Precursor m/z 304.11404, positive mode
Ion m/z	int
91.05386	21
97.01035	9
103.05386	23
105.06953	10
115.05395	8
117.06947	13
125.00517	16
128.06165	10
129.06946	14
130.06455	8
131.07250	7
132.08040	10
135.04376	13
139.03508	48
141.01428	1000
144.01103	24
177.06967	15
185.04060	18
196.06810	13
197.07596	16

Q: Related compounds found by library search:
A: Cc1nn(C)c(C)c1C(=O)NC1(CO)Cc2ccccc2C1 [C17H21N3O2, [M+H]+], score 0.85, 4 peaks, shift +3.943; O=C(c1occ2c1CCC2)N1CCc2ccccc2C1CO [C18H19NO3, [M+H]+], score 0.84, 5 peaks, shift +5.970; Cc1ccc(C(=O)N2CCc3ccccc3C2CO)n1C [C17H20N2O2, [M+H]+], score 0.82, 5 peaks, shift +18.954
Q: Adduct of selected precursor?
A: [M+H]+
Q: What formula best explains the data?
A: C17H15F2NO2
Q: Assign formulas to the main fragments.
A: 141.01428 C7H3F2O+
Q: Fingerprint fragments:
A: 91.05386 = benzyl/tropylium
Q: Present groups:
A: amide; benzene ring; morpholine; aryl fluoride
Q: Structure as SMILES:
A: O=C(c1c(F)cccc1F)N1CCOC(c2ccccc2)C1
Q: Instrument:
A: Orbitrap ID-X
Q: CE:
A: NCE 60
